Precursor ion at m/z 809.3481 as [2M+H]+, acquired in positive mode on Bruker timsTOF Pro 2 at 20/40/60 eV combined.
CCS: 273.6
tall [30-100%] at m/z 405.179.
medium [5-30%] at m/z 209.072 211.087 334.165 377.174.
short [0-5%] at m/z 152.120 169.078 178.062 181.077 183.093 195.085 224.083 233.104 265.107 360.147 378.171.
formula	C20H20N8O2
fragments	405.179 C20H21N8O2+
rdbe	15
groups	amide; benzene ring; pyridine; piperidine
smiles	Cc1c(C(=O)N2CCCC(c3nc(=O)[nH][nH]3)C2)nnn1-c1cccc2cccnc12
